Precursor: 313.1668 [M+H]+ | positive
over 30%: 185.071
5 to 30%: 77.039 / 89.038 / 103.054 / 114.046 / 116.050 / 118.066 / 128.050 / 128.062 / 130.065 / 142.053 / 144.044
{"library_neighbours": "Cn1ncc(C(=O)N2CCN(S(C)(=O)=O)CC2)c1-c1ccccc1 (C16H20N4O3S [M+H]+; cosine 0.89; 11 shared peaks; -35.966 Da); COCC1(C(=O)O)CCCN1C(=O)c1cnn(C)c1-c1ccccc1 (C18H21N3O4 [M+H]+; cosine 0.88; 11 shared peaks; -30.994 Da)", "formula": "C17H20N4O2", "fragments": "185.071 C11H9N2O+; 142.053 C9H6N2+; 128.050 C9H6N+; 77.039 C6H5+", "diagnostic_ions": "77.039 = phenyl", "smiles": "c1nn(C)c(-c2ccccc2)c1C(=O)N1CCCC(C(N)=O)C1", "instrument": "Bruker timsTOF Pro 2", "collision_energy": "60 eV", "ccs": "171.7"}
